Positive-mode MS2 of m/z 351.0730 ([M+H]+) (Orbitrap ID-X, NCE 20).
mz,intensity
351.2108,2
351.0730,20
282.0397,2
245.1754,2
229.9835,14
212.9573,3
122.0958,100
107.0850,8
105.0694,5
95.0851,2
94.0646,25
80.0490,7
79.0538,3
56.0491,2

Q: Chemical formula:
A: C17H16ClFN2OS
Q: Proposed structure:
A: O=C(NN=CC1CC2CCC1C2)c1sc2cc(F)ccc2c1Cl
Q: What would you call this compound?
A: N'-(bicyclo[2.2.1]hept-2-ylmethylene)-3-chloro-6-fluoro-1-benzothiophene-2-carbohydrazide
